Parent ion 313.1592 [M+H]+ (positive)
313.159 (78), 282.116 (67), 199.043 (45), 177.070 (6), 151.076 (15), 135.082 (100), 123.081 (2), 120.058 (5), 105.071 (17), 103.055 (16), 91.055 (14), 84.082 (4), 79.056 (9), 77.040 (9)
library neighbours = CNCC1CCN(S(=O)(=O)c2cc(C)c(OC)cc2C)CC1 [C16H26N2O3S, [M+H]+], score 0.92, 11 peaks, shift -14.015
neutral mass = 312.1508
formula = C15H24N2O3S
neutral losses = CH5N (methylamine) to 282.116
diagnostic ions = 84.082 = tetrahydropyridinium (piperidine type); 77.040 = phenyl
groups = methoxy, secondary amine, sulfonamide, benzene ring, piperidine
smiles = C1CC(NC)CN(S(=O)(=O)c2c(C)cc(OC)cc2C)C1
name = 1-(4-methoxy-2,6-dimethylbenzenesulfonyl)-N-methylpiperidin-3-amine
instrument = Bruker timsTOF Pro 2
collision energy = stepped 20/40/60 eV
